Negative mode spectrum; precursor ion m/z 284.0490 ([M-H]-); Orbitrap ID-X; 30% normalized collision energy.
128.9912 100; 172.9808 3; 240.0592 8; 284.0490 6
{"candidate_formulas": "C13H13ClFNO3 (-1.8 ppm), C16H12ClNO2 (+2.2 ppm), C14H11N3O2S (-3.2 ppm), C8H10F3N3O5 (-3.4 ppm); 19 CHNOPSFCl formulas within 5 ppm", "formula": "C13H13ClFNO3", "fragments": "240.0592 C12H12ClFNO-, 128.9912 C6H3ClF-", "smiles": "CC1(C(=O)O)CCN(C(=O)c2ccc(Cl)cc2F)C1"}
